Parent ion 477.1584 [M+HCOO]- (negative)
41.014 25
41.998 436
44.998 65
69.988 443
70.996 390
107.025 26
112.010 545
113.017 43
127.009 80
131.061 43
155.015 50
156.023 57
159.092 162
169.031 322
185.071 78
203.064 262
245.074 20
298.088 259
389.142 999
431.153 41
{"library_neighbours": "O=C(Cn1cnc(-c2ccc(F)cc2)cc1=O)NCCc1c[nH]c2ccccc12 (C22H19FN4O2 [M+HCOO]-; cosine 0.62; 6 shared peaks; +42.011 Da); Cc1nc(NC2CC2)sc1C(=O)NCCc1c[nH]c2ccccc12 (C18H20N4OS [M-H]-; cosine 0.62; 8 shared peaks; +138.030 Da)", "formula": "C24H24N4O2S", "precursor_ion": "C25H25N4O4S-", "fragments": "203.064 C11H11N2S-, 112.010 C4H4N2S-, 41.998 CNO-", "diagnostic_ions": "41.998 = cyanate", "class": "Indoles and derivatives / Indoles", "smiles": "c1ccc(CN(C(C)=O)c2nc(C)c(C(=O)NCCc3c[nH]c4ccccc34)s2)cc1", "instrument": "Orbitrap ID-X, MSn scans merged into one pseudo-MS2", "collision_energy": "stepped or merged NCE 15/20/40/60"}
